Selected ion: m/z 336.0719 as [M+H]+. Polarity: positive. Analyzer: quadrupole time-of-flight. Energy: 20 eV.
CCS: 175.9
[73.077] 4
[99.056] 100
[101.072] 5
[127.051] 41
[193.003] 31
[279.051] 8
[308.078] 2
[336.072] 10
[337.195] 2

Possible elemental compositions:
C12H13F3N3O3P (-0.1 ppm), C13H13ClF3N3O2 (-0.6 ppm), C9H19Cl2N3O6 (-1.4 ppm), C11H18ClN5OS2 (+1.5 ppm); 85 CHNOPSFCl formulas within 10 ppm
Provide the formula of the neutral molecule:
C13H13ClF3N3O2
Identify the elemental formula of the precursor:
C13H14ClF3N3O2+
Structure, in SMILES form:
O=C1CN(C(=O)NC(c2ccc(Cl)cc2)C(F)(F)F)CCN1
